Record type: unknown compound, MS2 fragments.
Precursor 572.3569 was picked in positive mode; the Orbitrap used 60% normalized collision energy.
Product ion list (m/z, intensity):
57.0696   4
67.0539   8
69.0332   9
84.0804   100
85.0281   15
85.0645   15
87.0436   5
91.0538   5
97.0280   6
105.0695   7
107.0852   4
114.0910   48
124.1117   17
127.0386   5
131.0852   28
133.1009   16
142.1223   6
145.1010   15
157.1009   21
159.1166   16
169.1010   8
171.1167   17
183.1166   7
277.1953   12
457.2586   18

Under [M+H]+, neutral M equals 572.3569 - 1.0073 = 571.3496 Da.
A 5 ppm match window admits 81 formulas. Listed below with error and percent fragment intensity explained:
C34H50FNO3S +0.1 ppm, 96%
C26H46FN7O6 +0.5 ppm, 96%
C31H51F2NO4S -1.9 ppm, 100%
C31H48F3NO5 +2.0 ppm, 96%
C33H49NO7 -2.2 ppm, 100%
Result: C33H49NO7 (-2.2 ppm, RDBE 10). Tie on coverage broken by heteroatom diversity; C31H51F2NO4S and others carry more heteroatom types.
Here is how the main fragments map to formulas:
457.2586 C27H37O6+, loss of C6H13NO
171.1167 C13H15+, loss of C20H35NO7
157.1009 C12H13+, loss of C21H37NO7
131.0852 C10H11+, loss of C23H39NO7
124.1117 C8H14N+, loss of C25H36O7
114.0910 C6H12NO+, loss of C27H38O6
84.0804 C5H10N+, loss of C28H40O7; tetrahydropyridinium (piperidine type)
Substructure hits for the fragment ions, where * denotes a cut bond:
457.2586 *C(C)c1ccc2c(c1C)CC1C2CC=C2CC(OC3OC(CO)C(O)C(O)C3O)CCC21C
124.1117 *C(C)C1NCC(C)CC1*
114.0910 *C1NCC(C)CC1O
What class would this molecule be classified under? Benzenoids > Fluorenes
The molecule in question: Veratrosine (C33H49NO7), SMILES Cc1c(C(C)C2NCC(C)CC2O)ccc2c1CC1C2CC=C2CC(OC3OC(CO)C(O)C(O)C3O)CCC21C.
